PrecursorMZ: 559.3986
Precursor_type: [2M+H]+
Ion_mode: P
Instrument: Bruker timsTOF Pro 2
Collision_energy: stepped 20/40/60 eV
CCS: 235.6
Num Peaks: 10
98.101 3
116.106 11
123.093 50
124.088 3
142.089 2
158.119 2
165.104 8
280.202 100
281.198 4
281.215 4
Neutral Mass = 279.1947
Formula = C15H25N3O2
Precursor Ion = C30H51N6O4+
Fragments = 280.202 C15H26N3O2+; 165.104 C9H13N2O+; 123.093 C7H11N2+; 116.106 C6H14NO+
Name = 3-(3,5-dimethyl-1H-pyrazol-4-yl)-1-(3-ethyl-4-hydroxypyrrolidin-1-yl)butan-1-one
Smiles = CCC1CN(C(=O)CC(C)c2c(C)n[nH]c2C)CC1O
